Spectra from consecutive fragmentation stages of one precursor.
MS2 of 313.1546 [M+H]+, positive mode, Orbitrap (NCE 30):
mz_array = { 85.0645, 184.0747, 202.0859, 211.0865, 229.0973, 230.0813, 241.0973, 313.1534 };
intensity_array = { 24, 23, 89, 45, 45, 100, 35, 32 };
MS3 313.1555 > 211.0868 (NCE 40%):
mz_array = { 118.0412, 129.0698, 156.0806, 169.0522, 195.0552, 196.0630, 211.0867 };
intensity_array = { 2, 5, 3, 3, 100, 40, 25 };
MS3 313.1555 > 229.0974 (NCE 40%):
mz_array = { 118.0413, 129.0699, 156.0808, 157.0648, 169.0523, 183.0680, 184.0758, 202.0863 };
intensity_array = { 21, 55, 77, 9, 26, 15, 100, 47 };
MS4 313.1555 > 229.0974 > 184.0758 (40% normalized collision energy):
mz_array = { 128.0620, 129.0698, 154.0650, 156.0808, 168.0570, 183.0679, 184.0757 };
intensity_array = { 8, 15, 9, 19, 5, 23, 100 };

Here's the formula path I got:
C18H21N2O3+ -(C5H10O2)-> C13H11N2O+
C18H21N2O3+ -(C5H8O)-> C13H13N2O2+ -(CH3NO)-> C12H10NO+
{"formula": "C18H20N2O3", "smiles": "O=C(NC1CCOCC1)c1ccc(-c2ccccc2OC)cn1"}
